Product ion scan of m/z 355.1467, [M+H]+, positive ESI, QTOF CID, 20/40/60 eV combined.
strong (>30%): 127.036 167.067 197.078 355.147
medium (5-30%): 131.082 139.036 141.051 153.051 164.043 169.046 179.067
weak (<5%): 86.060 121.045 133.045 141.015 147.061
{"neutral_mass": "354.1391", "precursor_ion": "C17H21F2N2O4+", "fragments": "197.078 C11H11F2O+; 179.067 C11H9F2+; 167.067 C10H9F2+; 153.051 C9H7F2+; 141.051 C8H7F2+; 139.036 C8H5F2+; 131.082 C5H11N2O2+; 127.036 C7H5F2+", "formula": "C17H20F2N2O4", "rdbe": "8", "groups": "amide, alcohol, benzene ring, pyrrolidine, aryl fluoride", "smiles": "NC(=O)C1(O)CCN(C(=O)C2(c3ccc(F)cc3F)CCOCC2)C1", "name": "1-[4-(2,4-difluorophenyl)oxane-4-carbonyl]-3-hydroxypyrrolidine-3-carboxamide"}
